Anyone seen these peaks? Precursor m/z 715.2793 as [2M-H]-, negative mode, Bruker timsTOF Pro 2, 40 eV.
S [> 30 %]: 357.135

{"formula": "C21H18N4O2", "precursor_ion": "C42H35N8O4-", "fragments": "357.135 C21H17N4O2-"}
